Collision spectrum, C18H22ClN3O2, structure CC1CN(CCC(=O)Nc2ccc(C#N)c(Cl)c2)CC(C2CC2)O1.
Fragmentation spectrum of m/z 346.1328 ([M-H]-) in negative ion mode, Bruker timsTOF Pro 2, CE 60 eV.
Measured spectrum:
88.019 , 50 (C6H2N-) | 115.029 , 999 (C7H3N2-) | 116.014 , 62 (C7H2NO-) | 141.011 , 27 | 151.007 , 846 (C7H4ClN2-) | 156.032 , 27 | 176.986 , 77 (C8H2ClN2O-) | 191.001 , 641 (C9H4ClN2O-) | 205.018 , 36 (C10H6ClN2O-)
